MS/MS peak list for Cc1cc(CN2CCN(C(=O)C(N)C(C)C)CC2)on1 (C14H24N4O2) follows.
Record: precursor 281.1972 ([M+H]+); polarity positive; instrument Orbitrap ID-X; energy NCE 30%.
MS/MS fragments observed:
55.0540 (48, C4H7+), 72.0805 (631, C4H10N+), 96.0442 (27, C5H6NO+), 99.0914 (166, C5H11N2+), 182.1289 (999, C9H16N3O+)
